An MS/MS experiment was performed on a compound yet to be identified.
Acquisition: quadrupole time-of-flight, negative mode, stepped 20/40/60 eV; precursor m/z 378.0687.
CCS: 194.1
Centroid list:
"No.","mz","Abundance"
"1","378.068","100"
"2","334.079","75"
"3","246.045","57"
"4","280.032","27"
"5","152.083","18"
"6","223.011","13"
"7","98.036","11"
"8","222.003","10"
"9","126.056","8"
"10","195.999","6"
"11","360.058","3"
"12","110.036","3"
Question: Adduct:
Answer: [M-H]-
Question: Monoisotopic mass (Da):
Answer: 379.0757
Question: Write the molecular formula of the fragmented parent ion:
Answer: C17H17ClN3O3S-
Question: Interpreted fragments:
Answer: 360.058 C17H15ClN3O2S-, 334.079 C16H17ClN3OS-, 280.032 C12H11ClN3OS-, 223.011 C10H8ClN2S-, 195.999 C9H7ClNS-, 126.056 C6H8NO2-
Question: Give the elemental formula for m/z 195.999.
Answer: C9H7ClNS-
Question: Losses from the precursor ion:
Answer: H2O (water) to 360.058; CO2 (carbon dioxide) to 334.079
Question: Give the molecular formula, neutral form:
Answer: C17H18ClN3O3S
Question: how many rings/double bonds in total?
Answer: 10
Question: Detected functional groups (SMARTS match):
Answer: carboxylic acid, amide, tertiary amine, benzene ring, pyrrolidine, thiazole, aryl chloride
Question: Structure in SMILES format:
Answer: Cc1sc(NC(=O)CN2CCC(C(=O)O)C2)nc1-c1ccc(Cl)cc1
